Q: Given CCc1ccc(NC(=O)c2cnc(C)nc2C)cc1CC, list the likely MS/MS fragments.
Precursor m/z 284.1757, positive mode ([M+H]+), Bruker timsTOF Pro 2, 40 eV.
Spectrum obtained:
94.0292;100,
107.0608;29,
109.0766;14,
135.0557;96,
210.0917;15,
213.1030;16,
226.1231;28,
227.1206;14
